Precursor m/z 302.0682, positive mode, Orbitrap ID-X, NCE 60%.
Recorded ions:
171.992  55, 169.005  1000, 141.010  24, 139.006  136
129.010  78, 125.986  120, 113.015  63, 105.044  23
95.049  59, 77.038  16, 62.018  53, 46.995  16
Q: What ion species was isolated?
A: [M+H]+
Q: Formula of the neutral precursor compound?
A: C15H12ClN3O2
Q: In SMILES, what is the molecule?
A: COc1ccc(Cl)cc1C(=O)Nc1nc2ccccc2[nH]1
Q: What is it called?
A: N-(1H-benzimidazol-2-yl)-5-chloro-2-methoxybenzamide
